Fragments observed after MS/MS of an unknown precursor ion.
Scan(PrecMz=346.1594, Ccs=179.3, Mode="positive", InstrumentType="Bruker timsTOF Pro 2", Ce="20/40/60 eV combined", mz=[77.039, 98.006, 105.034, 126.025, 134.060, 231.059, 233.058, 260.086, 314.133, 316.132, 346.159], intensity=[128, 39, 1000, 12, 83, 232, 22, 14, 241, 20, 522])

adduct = [M+H]+
formula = C18H23N3O2S
smiles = COC1CCN(Cc2csc(CNC(=O)c3ccccc3)n2)CC1
